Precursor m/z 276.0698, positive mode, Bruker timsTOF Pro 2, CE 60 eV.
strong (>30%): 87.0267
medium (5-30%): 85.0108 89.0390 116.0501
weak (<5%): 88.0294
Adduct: [M+H]+. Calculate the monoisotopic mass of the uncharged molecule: 275.0616. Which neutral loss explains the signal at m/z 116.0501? C6H8O3S. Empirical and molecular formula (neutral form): C14H13NO3S. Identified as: thiolan-3-yl 2-phenyl-1,3-oxazole-4-carboxylate. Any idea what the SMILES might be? O=C(OC1CCSC1)c1coc(-c2ccccc2)n1.
